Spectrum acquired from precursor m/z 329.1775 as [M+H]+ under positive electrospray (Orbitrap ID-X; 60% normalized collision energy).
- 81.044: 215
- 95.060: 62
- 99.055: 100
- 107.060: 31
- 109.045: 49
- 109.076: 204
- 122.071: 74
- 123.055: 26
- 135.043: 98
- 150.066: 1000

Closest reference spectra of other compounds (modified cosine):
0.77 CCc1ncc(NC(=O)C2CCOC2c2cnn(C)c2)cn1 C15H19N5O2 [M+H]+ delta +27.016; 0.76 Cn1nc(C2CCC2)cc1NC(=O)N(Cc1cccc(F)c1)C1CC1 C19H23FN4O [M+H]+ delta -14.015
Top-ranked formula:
C18H21FN4O
Key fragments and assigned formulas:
150.066 C7H8N3O+, 135.043 C6H5N3O+, 122.071 C6H8N3+, 109.076 C6H9N2+, 109.045 C7H6F+, 99.055 C4H7N2O+, 95.060 C5H7N2+, 81.044 C4H5N2+
Structurally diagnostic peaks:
109.045 = fluorobenzyl
Assigned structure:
CCc1ncc(NC(=O)N2CCC(Cc3ccc(F)cc3)C2)cn1
